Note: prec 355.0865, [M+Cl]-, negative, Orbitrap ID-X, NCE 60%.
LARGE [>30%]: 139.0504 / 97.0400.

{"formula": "C16H17FN2O4", "smiles": "COC(=O)C1C(c2cccc(F)c2)c2c([nH][nH]c2=O)CC1(C)O"}
